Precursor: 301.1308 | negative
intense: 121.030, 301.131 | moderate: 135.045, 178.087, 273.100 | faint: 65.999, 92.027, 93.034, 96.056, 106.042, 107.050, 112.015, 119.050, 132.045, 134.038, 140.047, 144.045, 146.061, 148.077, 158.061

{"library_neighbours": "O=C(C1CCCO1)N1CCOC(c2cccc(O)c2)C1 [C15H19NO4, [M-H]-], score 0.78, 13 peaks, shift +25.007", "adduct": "[M-H]-", "formula": "C15H18N4O3", "fragments": "273.100 C13H13N4O3-; 178.087 C10H12NO2-; 148.077 C9H10NO-; 135.045 C8H7O2-; 121.030 C7H5O2-", "smiles": "CCn1nncc1C(=O)N1CCOC(c2cccc(O)c2)C1", "instrument": "Bruker timsTOF Pro 2", "collision_energy": "20/40/60 eV combined", "ccs": "167.8"}
